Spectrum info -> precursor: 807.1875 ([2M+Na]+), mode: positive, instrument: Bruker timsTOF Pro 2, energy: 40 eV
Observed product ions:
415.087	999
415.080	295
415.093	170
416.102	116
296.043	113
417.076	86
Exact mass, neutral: 392.0977
Anyone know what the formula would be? C17H20N4O3S2
Identify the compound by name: 4-methoxy-N-[3-(methylsulfanyl)-1-{[1,2,4]triazolo[4,3-a]pyridin-3-yl}propyl]benzene-1-sulfonamide
Putative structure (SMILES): COc1ccc(S(=O)(=O)NC(CCSC)c2nnc3ccccn23)cc1
